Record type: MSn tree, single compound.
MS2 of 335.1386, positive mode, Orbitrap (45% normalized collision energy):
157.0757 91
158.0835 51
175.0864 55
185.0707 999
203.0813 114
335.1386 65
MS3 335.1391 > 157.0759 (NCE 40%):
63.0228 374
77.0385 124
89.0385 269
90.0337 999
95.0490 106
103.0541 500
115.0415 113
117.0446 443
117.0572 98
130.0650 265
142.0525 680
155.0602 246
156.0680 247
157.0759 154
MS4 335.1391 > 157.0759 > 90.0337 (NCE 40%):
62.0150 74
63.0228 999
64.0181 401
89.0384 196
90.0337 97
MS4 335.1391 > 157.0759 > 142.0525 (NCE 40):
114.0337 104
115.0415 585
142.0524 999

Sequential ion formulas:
C20H19N2O3+ -(C10H10O3)-> C10H9N2+ -(CH3)-> C9H6N2+
{"adduct": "[M+H]+", "formula": "C20H18N2O3", "smiles": "Cc1ccc(C(=O)COC(=O)c2ccc3nc(C)c(C)nc3c2)cc1"}
